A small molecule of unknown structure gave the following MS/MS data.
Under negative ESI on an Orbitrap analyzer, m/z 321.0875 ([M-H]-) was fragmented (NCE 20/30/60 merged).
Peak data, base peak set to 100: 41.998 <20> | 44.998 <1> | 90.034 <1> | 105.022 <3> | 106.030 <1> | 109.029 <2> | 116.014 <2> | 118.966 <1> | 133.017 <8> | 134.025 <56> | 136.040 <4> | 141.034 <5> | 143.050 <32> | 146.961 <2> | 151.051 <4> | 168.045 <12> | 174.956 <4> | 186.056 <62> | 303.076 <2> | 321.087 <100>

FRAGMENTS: 186.056 C11H8NO2-, 168.045 C11H6NO-, 143.050 C10H7O-, 134.025 C7H4NO2-, 41.998 CNO-
FORMULA: C18H14N2O4
CLASS: Naphthalenecarboxylic acids and derivatives
NAME: Dynasore
SMILES: O=C(NN=Cc1ccc(O)c(O)c1)c1cc2ccccc2cc1O
